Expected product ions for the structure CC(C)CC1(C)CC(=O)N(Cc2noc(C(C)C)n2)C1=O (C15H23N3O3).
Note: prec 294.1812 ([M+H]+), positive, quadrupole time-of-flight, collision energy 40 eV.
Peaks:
[(83.0863, 94) (C6H11+)|(97.0766, 27) (C5H9N2+)|(97.1018, 38) (C7H13+)|(98.0607, 100) (C5H8NO+)|(107.0862, 33) (C8H11+)|(112.0764, 52) (C6H10NO+)|(125.0715, 55) (C6H9N2O+)|(125.0967, 40) (C8H13O+)]
